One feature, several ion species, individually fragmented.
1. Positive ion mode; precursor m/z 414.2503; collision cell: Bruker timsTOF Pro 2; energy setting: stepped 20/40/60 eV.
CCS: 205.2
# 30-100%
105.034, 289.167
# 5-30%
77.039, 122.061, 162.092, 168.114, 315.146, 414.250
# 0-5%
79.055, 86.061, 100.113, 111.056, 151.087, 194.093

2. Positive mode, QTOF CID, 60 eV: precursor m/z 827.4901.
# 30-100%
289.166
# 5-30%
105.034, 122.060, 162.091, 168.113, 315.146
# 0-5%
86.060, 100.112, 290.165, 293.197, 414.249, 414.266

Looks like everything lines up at 413.2430 from 414.2503 as [M+H]+; 413.2414 from 827.4901 as [2M+H]+ neutral.
1. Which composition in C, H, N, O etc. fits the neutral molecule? C22H31N5O3
2. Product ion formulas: from the [2M+H]+ precursor, 315.146 C16H19N4O3+, 289.166 C15H21N4O2+, 168.113 C8H14N3O+, 162.091 C10H12NO+, 105.034 C7H5O+
3. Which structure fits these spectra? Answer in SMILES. CC(C)(NC(=O)c1ccccc1)c1noc(CCCNC(=O)NC2CCCCC2)n1
